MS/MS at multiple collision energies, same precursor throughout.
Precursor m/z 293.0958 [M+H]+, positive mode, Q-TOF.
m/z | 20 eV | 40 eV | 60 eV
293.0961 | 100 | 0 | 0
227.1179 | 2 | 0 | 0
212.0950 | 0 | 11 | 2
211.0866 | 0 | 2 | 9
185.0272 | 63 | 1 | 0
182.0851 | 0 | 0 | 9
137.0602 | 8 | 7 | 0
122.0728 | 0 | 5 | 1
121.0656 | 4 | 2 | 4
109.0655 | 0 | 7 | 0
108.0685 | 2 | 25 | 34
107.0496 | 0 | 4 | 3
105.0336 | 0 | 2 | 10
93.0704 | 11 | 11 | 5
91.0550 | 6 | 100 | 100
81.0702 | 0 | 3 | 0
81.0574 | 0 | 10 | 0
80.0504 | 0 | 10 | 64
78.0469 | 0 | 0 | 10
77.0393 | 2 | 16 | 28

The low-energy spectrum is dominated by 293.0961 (C14H17N2O3S+), the high-energy spectrum by 91.0550 (C7H7+).
fragments	185.0272 C8H9O3S+; 108.0685 C6H8N2+; 93.0704 C7H9+; 91.0550 C7H7+; 80.0504 C5H6N+; 77.0393 C6H5+
formula	C14H16N2O3S
smiles	COc1ccc(C)cc1S(=O)(=O)Nc1cc(C)ccn1
